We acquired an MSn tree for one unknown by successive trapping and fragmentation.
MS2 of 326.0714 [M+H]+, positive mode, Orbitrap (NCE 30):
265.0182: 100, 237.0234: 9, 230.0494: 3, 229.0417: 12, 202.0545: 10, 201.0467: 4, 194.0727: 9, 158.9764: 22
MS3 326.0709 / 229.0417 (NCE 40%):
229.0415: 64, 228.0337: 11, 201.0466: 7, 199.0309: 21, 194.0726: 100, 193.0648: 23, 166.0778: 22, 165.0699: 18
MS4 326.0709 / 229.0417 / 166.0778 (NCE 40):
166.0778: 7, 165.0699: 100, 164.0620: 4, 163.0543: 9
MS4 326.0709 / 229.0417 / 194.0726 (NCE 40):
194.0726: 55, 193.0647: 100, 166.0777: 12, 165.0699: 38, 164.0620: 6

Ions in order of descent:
C16H18Cl2NO2+, minus C2H8ClNO gives C14H10ClO+, minus Cl gives C14H10O+
1. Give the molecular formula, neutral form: C16H17Cl2NO2
2. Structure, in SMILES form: c1(Cl)cc(Cl)ccc1COc1cccc(CNCCO)c1
3. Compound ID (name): 2-({3-[(2,4-dichlorobenzyl)oxy]benzyl}amino)ethanol
